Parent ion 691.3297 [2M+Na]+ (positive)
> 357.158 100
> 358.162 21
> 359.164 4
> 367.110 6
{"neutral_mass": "334.1693", "formula": "C18H23FN2O3", "instrument": "Bruker timsTOF Pro 2", "collision_energy": "20 eV", "ccs": "266.9"}
